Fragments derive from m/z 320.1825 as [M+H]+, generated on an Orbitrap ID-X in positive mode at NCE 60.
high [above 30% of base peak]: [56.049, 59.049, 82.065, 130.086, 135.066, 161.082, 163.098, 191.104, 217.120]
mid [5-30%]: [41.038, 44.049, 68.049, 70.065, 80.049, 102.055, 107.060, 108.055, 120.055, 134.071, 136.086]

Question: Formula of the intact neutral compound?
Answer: C14H21N7O2
Question: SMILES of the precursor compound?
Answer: CCOCC(=O)N1CCN(c2ncnc3c2nnn3CC)CC1
